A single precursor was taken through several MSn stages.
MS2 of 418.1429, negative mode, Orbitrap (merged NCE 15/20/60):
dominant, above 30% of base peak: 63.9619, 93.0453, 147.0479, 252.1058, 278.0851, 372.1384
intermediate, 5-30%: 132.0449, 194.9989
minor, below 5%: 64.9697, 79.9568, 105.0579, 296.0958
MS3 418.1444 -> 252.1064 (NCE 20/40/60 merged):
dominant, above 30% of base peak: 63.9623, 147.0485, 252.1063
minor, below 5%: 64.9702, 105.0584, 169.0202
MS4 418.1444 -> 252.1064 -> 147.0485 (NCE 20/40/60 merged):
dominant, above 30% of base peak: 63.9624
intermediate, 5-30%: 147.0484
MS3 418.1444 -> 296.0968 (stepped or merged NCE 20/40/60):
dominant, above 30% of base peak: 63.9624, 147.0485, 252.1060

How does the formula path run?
C20H24N3O5S- -(C7H6N2O3)-> C13H18NO2S- -(C7H7N)-> C6H11O2S-
1. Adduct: [M+HCOO]-
2. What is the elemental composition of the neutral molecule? C19H23N3O3S
3. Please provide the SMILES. c1c(CS(=O)(=O)C2CCCCC2)cccc1NC(=O)Nc1cccnc1
